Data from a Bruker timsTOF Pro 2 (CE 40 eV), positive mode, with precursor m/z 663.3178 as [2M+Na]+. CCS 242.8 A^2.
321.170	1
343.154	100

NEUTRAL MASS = 320.1637
FORMULA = C19H20N4O
FRAGMENTS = 343.154 C19H20N4NaO+
